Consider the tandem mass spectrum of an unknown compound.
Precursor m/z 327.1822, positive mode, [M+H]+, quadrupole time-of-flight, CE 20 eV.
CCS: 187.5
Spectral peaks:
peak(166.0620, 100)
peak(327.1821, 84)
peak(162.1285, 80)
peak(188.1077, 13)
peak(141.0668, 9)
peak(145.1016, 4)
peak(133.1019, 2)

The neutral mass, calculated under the [M+H]+ assumption, is 327.1822 - 1.0073 = 326.1749 Da.
A 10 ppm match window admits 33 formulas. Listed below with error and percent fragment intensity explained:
C15H23FN4O3 -1.5 ppm, 100%
C18H22N4O2 +2.0 ppm, 100%
C16H27N2O3P -3.1 ppm, 100%
C13H23ClN8 +4.6 ppm, 100%
In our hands C18H22N4O2 and C13H23ClN8 covered the product ions equally; we went with C18H22N4O2 (+2.0 ppm, RDBE 10).
Fragment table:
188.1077 C12H14NO+, loss of C6H9N3O
166.0620 C7H8N3O2+, loss of C11H15N
162.1285 C11H16N+, loss of C7H7N3O2
145.1016 C11H13+, loss of C7H10N4O2
Q: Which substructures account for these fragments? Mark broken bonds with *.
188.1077 *C(=O)N1CCc2c(C)cc(C)cc2C1
166.0620 *C(=O)Nc1cc(COC)ncn1
162.1285 *N1CCc2c(C)cc(C)cc2C1
145.1016 *CCc1c(C)cc(C)cc1C*
In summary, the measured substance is COCc1cc(NC(=O)N2CCc3c(C)cc(C)cc3C2)ncn1, of composition C18H22N4O2.
